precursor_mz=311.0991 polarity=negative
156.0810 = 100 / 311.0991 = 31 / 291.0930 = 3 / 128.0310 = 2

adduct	[M-H]-
candidate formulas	C12H16N4O6 (-1.9 ppm), C18H14F2N2O (-3.3 ppm), C11H19F2N2O4P (+4.2 ppm), C13H20N4OS2 (-4.7 ppm); 21 CHNOPSFCl formulas within 5 ppm
formula	C18H14F2N2O
fragments	291.0930 C18H12FN2O-, 156.0810 C11H10N-
groups	amide, benzene ring, aryl fluoride
smiles	O=C(Nc1cc(F)ccc1F)C(c1ccccc1)n1cccc1
instrument	Orbitrap ID-X
collision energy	NCE 20
